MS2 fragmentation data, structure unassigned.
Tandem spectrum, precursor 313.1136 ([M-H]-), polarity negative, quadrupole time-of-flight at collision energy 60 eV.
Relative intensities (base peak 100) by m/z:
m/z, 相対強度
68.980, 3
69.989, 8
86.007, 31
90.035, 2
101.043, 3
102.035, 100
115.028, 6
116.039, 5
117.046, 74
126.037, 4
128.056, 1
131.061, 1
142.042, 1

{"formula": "C16H18N4OS", "groups": "amide; aniline nitrogen; nitrile; benzene ring; thiazole", "smiles": "CC(C)c1nc(CNC(=O)CNc2ccc(C#N)cc2)cs1"}
